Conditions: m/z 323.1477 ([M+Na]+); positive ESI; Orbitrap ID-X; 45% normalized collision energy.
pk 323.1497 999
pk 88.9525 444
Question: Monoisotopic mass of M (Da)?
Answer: 300.1586
Question: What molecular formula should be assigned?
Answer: C16H20N4O2
Question: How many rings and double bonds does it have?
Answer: 9
